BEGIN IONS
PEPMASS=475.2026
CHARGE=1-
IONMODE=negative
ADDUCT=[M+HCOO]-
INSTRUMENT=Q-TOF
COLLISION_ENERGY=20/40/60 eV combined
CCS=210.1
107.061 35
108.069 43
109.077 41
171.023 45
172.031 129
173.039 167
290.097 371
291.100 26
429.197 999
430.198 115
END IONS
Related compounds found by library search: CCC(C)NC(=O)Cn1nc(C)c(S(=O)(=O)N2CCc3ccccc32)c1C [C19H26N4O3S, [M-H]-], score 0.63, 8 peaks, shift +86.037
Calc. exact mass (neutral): 430.2039
Predicted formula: C22H30N4O3S
Fragment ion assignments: 429.197 C22H29N4O3S-; 290.097 C14H16N3O2S-; 173.039 C6H9N2O2S-
Structural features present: amide; aniline nitrogen; sulfonamide; benzene ring; pyrazole
Annotated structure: Cc1nn(CC(=O)NC2CCCCC2C)c(C)c1S(=O)(=O)N1CCc2ccccc21
